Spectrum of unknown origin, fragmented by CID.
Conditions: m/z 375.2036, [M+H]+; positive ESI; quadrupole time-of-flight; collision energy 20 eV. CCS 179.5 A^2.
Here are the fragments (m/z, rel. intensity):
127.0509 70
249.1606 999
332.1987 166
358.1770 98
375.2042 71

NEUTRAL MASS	374.1954
PRECURSOR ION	C19H27N4O4+
FRAGMENTS	358.1770 C19H24N3O4+, 332.1987 C18H26N3O3+, 249.1606 C14H21N2O2+
NEUTRAL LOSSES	H3N (ammonia) to 358.1770; CHNO (isocyanic acid) to 332.1987
FORMULA	C19H26N4O4
RDBE	9
GROUPS	amide; urea; benzene ring; piperazine
SMILES	Cc1cc(C)cc(OCC(=O)N2CCN(C(=O)C3(NC(N)=O)CC3)CC2)c1
